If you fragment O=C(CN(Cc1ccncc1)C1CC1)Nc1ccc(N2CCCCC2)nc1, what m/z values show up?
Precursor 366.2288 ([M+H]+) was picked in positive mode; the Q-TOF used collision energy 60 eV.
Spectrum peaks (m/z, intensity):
+++, over 30%: 148.0512 [C7H6N3O+]; 202.0981 [C11H12N3O+]; 204.1139 [C11H14N3O+]
++, 5 to 30%: 92.0500 [C6H6N+]; 93.0583 [C6H7N+]; 106.0659 [C7H8N+]; 174.0667 [C9H8N3O+]; 190.1345 [C11H16N3+]
